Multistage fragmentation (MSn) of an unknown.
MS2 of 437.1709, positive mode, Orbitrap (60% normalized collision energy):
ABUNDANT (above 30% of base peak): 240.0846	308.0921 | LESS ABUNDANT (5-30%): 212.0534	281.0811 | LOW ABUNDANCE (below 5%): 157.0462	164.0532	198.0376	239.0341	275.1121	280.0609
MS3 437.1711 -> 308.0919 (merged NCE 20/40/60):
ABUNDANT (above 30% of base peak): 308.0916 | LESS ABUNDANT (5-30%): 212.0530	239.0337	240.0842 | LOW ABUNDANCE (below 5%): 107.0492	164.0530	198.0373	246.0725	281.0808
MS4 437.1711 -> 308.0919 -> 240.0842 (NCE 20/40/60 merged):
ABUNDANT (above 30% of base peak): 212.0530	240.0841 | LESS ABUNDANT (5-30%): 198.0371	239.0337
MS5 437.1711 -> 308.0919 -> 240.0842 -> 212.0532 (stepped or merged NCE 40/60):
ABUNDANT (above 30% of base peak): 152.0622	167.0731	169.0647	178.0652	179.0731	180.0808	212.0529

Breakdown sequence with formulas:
C22H27F2N2O3S+ -(C6H11NO2)-> C16H16F2NOS+
What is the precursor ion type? [M+H]+
Molecular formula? C22H26F2N2O3S
Assigned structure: CC(=O)Nc1sc2c(c1C(c1ccc(OC(F)F)cc1)N1CCOCC1)CCCC2
